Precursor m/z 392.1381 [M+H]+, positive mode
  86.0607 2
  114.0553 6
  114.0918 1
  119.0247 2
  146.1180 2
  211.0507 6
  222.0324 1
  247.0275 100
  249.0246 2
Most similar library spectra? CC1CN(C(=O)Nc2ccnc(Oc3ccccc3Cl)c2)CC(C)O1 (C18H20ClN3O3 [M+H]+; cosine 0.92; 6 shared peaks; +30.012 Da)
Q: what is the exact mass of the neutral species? 391.1299
Formula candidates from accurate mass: C12H19ClF5N7 (-0.6 ppm), C19H22ClN3O4 (+2.4 ppm), C16H26Cl2F3NO2 (+4.0 ppm); 123 CHNOPSFCl formulas within 10 ppm
State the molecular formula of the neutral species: C19H22ClN3O4
Q: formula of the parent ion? C19H23ClN3O4+
Annotated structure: COCCC1COCCN1C(=O)Nc1ccnc(Oc2ccccc2Cl)c1
Record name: N-[2-(2-chlorophenoxy)pyridin-4-yl]-3-(2-methoxyethyl)morpholine-4-carboxamide
Which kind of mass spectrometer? Bruker timsTOF Pro 2
Which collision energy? 40 eV
Collision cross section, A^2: 191.6
